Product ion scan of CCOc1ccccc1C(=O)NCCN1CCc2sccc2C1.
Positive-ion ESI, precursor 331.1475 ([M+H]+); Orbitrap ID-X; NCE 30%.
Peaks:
dominant (above 30% of base peak): 192.1018 [C11H14NO2+]
intermediate (5-30%): 95.0124 149.0594 [C9H9O2+] 178.0861 [C10H12NO2+] 221.1285 [C12H17N2O2+]
minor (below 5%): 164.0705 [C9H10NO2+] 331.1482 [C18H23N2O2S+]
